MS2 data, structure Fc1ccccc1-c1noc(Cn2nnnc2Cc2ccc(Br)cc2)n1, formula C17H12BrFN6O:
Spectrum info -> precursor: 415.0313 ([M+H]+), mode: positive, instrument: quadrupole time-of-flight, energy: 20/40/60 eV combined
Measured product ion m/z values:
168.965  1.00; 149.052  0.90; 222.987  0.47; 415.032  0.46; 359.030  0.16; 95.030  0.15; 102.034  0.10; 122.041  0.09
CCS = 192.7
